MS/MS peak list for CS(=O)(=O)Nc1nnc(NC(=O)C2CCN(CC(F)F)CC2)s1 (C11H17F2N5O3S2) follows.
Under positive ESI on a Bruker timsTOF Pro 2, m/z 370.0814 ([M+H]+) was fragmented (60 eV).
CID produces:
92.031  35.4 C3H4F2N+
94.047  32.3 C3H6F2N+
107.073  30.7
118.065  35.3
120.062  54.5 C5H8F2N+
148.093  100.0 C7H12F2N+
158.078  63.3 C8H10F2N+
176.089  39.0 C8H12F2NO+
